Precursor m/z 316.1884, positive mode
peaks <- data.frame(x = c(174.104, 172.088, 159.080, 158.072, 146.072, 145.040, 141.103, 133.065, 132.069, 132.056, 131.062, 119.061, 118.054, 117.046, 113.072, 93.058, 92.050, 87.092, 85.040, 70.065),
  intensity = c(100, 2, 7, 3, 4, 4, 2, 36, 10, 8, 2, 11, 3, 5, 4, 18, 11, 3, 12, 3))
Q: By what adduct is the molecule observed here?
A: [M+H]+
Q: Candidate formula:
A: C15H21N7O
Q: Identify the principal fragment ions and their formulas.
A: 93.058 C6H7N+; 92.050 C6H6N+; 85.040 C3H5N2O+
Q: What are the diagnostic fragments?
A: 70.065 = pyrrolinium (proline/pyrrolidine immonium)
Q: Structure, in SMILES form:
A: n1nnn(-c2ccccc2)c1NC(CC)C(=O)N1CCC(N)C1
Q: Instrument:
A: Bruker timsTOF Pro 2
Q: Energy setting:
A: 40 eV
Q: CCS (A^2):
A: 176.6
